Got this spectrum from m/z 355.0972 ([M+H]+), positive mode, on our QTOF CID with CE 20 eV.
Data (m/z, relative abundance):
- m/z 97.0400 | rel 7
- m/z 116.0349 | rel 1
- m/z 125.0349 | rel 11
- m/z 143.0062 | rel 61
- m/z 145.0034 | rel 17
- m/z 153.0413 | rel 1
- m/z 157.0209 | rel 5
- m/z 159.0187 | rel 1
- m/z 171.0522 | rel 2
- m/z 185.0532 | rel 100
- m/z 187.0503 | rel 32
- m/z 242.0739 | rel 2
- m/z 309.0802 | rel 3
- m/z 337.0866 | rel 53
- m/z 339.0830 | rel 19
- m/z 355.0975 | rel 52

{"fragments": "337.0866 C15H15ClFN4O2+; 185.0532 C10H11ClF+; 143.0062 C7H5ClF+", "neutral_losses": "H2O (water) to 337.0866", "formula": "C15H16ClFN4O3", "rdbe": "9", "smiles": "CC(C)C(NC(=O)Cn1cc(C(=O)O)nn1)c1ccc(Cl)cc1F"}
